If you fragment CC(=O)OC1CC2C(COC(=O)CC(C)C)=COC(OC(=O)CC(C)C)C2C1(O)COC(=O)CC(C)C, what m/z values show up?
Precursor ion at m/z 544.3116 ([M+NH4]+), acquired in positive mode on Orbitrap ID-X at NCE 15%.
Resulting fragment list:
161.060=44 [C10H9O2+] 322.166=4 323.149=100 [C17H23O6+] 340.176=5 407.207=3 [C22H31O7+]
